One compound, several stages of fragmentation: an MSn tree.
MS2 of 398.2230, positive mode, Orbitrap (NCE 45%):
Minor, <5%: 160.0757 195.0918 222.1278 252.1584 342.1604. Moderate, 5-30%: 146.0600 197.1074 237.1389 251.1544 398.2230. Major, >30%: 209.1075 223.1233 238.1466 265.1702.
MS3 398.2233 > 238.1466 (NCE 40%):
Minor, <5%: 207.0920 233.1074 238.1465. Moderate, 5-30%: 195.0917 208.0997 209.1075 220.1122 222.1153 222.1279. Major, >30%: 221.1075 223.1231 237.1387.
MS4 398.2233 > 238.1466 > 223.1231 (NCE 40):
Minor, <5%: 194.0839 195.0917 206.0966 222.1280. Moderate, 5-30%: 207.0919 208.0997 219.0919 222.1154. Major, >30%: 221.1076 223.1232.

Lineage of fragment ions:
C26H28N3O+ -(C10H10NO)-> C16H18N2+ -(CH3)-> C15H15N2+
Which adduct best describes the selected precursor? [M+H]+
Neutral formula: C26H27N3O
Proper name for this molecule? STAT5-IN-2
Please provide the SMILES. CC1(C)CCN(CCOc2ccc3[nH]ccc3c2)c2ccc(-c3cccnc3)cc21
